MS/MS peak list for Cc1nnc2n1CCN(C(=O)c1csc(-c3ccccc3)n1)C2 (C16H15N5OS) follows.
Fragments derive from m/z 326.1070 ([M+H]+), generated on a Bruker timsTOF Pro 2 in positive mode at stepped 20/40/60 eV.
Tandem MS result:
mass: 116.0499; 133.0112; 138.0904; 160.0222; 188.0174; 206.0278; 326.1075
RA: 11; 5; 2; 33; 100; 3; 99
Collision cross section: 180.6
